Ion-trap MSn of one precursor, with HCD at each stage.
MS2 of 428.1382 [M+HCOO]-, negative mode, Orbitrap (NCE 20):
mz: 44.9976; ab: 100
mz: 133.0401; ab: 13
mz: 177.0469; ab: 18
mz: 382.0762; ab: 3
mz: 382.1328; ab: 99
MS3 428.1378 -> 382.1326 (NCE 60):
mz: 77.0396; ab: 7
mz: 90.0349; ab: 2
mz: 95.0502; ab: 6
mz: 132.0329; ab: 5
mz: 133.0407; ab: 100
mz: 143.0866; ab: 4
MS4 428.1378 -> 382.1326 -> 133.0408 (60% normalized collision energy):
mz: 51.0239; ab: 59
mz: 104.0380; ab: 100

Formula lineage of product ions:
C22H23ClN3O4- -(CH2O2)-> C21H21ClN3O2- -(C14H16ClNO)-> C7H5N2O-
1. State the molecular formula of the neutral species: C21H22ClN3O2
2. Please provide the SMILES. c1(Cl)ccc(C2(C(=O)NCCn3cc(-c4ccco4)cn3)CCCC2)cc1
